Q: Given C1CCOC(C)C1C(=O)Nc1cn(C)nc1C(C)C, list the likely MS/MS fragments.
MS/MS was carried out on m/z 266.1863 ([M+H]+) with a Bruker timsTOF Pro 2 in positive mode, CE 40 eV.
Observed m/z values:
80.050 11 C5H6N+
81.071 12 C6H9+
94.066 6 C6H8N+
96.056 35 C4H6N3+
97.076 24
98.072 12 C4H8N3+
99.081 11 C6H11O+
109.076 14 C6H9N2+
123.092 20 C7H11N2+
124.051 100 C5H6N3O+
124.088 8 C6H10N3+
138.103 26 C7H12N3+
148.087 22 C8H10N3+
152.083 8 C7H10N3O+
166.098 65 C8H12N3O+
266.186 6 C14H24N3O2+
CCS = 167.2
